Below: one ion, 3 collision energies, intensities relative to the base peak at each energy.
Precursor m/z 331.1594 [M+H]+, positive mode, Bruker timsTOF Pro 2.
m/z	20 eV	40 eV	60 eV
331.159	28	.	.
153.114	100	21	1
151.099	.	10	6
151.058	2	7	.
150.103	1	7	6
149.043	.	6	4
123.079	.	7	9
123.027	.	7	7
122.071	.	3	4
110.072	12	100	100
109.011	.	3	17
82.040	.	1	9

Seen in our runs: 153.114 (C7H13N4+) tops the low-energy scan, 110.072 (C5H8N3+) tops the high-energy scan.
FRAGMENTS: 153.114 C7H13N4+, 151.099 C7H11N4+, 110.072 C5H8N3+, 109.011 C6H5S+
FORMULA: C17H22N4OS
SMILES: N(C)(Cc1nnc2n1CCC2)C(=O)C(CC)Sc1ccccc1
